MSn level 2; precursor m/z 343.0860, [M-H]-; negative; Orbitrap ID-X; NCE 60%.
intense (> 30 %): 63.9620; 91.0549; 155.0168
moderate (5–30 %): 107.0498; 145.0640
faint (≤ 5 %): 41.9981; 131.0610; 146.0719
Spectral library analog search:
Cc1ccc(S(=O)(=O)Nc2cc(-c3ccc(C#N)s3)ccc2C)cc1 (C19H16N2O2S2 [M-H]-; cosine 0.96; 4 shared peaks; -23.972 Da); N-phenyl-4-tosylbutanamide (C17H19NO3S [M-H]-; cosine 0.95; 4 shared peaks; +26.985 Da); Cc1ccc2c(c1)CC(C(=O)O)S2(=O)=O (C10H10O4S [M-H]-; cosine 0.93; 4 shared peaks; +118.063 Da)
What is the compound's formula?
C16H16N4O3S
Q: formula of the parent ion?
C16H15N4O3S-
Determine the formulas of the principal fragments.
155.0168 C7H7O2S-, 146.0719 C8H8N3-, 145.0640 C8H7N3-, 91.0549 C7H7-, 63.9620 O2S-
Which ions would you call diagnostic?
41.9981 = cyanate
Annotation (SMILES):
c1(NS(=O)(=O)c2ccc(C)cc2)cccc(-n2cn[nH]c2=O)c1C
